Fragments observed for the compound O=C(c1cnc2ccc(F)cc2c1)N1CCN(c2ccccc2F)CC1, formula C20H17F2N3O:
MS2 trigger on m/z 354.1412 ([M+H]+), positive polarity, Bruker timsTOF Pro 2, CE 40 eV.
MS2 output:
m_z = 124.056, abundance = 3
m_z = 146.041, abundance = 37, assignment = C9H5FN+
m_z = 148.056, abundance = 16
m_z = 150.072, abundance = 4
m_z = 174.036, abundance = 6, assignment = C10H5FNO+
m_z = 176.051, abundance = 100, assignment = C10H7FNO+
m_z = 177.083, abundance = 5
m_z = 179.099, abundance = 10
m_z = 231.094, abundance = 2, assignment = C13H12FN2O+
CCS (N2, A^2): 189.4
